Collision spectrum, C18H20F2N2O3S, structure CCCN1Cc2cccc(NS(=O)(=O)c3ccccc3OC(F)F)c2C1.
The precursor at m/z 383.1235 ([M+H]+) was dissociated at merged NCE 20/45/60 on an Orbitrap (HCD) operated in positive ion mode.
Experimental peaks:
91.054 / 3, 106.065 / 3, 118.065 / 4, 119.073 / 16, 133.076 / 100, 147.092 / 4, 158.071 / 4, 176.131 / 42, 383.123 / 17
